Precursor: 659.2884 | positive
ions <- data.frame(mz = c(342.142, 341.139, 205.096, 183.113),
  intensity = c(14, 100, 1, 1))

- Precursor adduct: [2M+Na]+
- Give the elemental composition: C16H19FN4O2
- Anyone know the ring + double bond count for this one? 9
- Suggested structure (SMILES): NC1CCN(C(=O)CCCc2nc(-c3ccc(F)cc3)no2)C1
- MS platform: Bruker timsTOF Pro 2
- Collision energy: 40 eV
- Collision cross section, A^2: 241.6
